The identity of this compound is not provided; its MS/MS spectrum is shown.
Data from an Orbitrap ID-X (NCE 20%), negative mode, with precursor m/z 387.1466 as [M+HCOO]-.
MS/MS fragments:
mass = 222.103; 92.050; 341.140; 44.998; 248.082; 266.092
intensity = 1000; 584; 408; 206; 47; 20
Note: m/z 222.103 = C14H12N3-. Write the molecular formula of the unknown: C21H18N4O. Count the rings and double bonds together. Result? 15. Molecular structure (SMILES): Cc1ccn2cc(-c3cccc(NC(=O)Nc4ccccc4)c3)nc2c1.
